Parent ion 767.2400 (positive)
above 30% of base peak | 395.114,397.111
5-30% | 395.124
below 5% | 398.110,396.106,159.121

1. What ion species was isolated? [2M+Na]+
2. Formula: C20H21ClN2O3
3. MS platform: Bruker timsTOF Pro 2
4. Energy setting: 40 eV
5. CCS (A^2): 272.6
